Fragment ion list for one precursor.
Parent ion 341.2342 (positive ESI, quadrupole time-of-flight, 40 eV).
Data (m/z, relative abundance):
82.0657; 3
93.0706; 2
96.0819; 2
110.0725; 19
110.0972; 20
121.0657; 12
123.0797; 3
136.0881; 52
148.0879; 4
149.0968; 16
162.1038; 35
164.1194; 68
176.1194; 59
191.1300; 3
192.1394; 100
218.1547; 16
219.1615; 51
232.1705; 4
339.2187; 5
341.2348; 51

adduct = [M+H]+
precursor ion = C20H29N4O+
formula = C20H28N4O
smiles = CCc1cccc(OCCN2CCCC(c3nnc4n3CCC4)C2)c1
